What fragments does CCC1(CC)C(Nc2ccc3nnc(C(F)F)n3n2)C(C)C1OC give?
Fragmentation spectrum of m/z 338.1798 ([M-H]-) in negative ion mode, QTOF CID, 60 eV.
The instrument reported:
149.0266 [100] = C6H2FN4-,
169.0306 [32],
77.0141 [8],
119.0065 [8],
116.0258 [7],
156.0568 [7],
121.0224 [6],
100.0075 [6],
167.0185 [5] = C6HF2N4-,
89.0149 [5],
115.0299 [4],
164.0388 [4]
